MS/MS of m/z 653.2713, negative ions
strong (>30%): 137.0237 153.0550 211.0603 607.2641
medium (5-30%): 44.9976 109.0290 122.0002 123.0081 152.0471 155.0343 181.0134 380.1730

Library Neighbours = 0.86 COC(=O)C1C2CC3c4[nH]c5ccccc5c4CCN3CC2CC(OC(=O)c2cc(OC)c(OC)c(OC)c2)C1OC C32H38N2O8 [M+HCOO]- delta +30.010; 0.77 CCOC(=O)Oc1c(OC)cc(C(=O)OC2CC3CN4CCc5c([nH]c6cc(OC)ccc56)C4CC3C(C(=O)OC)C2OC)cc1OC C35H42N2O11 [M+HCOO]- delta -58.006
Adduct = [M+HCOO]-
Formula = C33H40N2O9
Fragments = 607.2641 C33H39N2O9-; 211.0603 C10H11O5-; 153.0550 C8H9O3-
Neutral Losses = CH2O2 (formic acid from the adduct) to 607.2641
Groups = ester; methoxy; tertiary amine; benzene ring; indole; piperidine
Smiles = c1c(C(=O)OC2CC3CN4CCc5c([nH]c6cc(OC)ccc56)C4CC3C(C(=O)OC)C2OC)cc(OC)c(OC)c1OC
Name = reserpine
Reported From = Rauvolfia serpentina, Rauvolfia verticillata, Alstonia constricta, Vinca minor and 10 more
Instrument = Orbitrap ID-X
Collision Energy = merged NCE 15/20/60
